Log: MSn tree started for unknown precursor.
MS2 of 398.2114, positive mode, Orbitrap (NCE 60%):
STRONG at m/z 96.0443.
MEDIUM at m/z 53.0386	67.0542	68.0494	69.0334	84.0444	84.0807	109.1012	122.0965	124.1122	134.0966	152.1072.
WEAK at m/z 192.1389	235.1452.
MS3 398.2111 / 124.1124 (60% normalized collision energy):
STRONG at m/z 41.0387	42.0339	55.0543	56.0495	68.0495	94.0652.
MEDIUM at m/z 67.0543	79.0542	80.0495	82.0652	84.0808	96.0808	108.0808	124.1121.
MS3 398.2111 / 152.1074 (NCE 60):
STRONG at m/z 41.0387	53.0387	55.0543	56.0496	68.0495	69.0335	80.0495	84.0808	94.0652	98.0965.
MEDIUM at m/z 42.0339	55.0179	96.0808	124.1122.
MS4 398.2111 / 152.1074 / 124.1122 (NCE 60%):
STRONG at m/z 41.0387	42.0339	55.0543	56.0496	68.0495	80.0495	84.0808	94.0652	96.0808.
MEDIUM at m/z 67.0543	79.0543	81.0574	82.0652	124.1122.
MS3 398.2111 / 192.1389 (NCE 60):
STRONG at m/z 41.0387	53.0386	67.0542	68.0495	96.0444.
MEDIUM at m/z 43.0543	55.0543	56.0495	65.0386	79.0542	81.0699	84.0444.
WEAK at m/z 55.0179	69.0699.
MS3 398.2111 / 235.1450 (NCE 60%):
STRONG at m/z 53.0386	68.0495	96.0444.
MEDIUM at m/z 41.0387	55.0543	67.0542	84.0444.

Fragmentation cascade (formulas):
C19H32N3O4S+, minus C11H18N2O4S gives C8H14N+
C19H32N3O4S+, minus C10H18N2O3S gives C9H14NO+, minus CO gives C8H14N+
C19H32N3O4S+, minus C7H14N2O3S gives C12H18NO+
C19H32N3O4S+, minus C6H13NO2S gives C13H19N2O2+
1. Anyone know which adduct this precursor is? [M+H]+
2. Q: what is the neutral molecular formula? C19H31N3O4S
3. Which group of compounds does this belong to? N-acylpyrrolidines
4. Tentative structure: CC(C)C1C(=O)N(S(C)(=O)=O)C2CCN(C(=O)C=CCN3CCCCC3)C12
